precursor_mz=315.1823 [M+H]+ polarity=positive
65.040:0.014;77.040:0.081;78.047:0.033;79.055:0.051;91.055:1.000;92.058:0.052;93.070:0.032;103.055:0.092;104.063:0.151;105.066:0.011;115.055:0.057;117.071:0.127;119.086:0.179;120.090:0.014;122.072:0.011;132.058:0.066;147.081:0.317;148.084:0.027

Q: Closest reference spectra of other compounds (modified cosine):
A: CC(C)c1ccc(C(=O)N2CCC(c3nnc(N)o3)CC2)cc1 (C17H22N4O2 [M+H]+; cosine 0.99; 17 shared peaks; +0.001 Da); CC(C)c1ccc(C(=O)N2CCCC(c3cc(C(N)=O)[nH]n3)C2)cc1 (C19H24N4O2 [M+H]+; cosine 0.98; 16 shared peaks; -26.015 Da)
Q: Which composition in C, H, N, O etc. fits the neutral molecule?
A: C17H22N4O2
Q: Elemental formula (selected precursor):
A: C17H23N4O2+
Q: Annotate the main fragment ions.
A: 147.081 C10H11O+; 132.058 C7H6N3+; 119.086 C9H11+; 117.071 C9H9+; 104.063 C8H8+; 103.055 C8H7+; 91.055 C7H7+; 77.040 C6H5+
Q: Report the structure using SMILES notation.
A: CC(C)c1ccc(C(=O)NCc2nnc(C3CCOC3)[nH]2)cc1
Q: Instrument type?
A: Bruker timsTOF Pro 2
Q: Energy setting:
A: 60 eV
Q: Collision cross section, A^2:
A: 184.5
